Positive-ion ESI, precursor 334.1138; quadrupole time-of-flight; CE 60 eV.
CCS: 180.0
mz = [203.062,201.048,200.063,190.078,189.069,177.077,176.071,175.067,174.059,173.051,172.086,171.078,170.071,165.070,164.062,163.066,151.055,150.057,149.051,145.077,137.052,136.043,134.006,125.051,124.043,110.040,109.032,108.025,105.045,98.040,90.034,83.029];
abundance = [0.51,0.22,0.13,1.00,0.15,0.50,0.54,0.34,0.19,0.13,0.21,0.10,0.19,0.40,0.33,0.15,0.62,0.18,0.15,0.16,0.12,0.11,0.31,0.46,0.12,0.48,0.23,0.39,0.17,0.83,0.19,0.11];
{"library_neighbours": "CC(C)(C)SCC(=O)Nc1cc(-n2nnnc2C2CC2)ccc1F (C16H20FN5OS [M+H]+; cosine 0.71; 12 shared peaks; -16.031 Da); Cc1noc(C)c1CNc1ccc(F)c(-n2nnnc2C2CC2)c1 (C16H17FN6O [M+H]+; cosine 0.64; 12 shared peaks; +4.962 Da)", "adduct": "[M+H]+", "neutral_mass": "333.1060", "candidate_formulas": "C15H16FN5OS (+1.7 ppm), C11H21F2NO6S (+2.3 ppm), C9H19Cl2F2N7 (+5.5 ppm), C13H20ClN3O5 (-7.9 ppm), C9H16ClF4N7 (-8.0 ppm); 65 CHNOPSFCl formulas within 10 ppm", "formula": "C15H16FN5OS", "fragments": "110.040 C6H5FN+; 109.032 C6H4FN+; 108.025 C6H3FN+", "groups": "amide, thioether, benzene ring, aryl fluoride", "name": "N-[5-(5-cyclopropyl-1H-1,2,3,4-tetrazol-1-yl)-2-fluorophenyl]-2-(prop-2-en-1-ylsulfanyl)acetamide", "smiles": "C=CCSCC(=O)Nc1cc(-n2nnnc2C2CC2)ccc1F"}
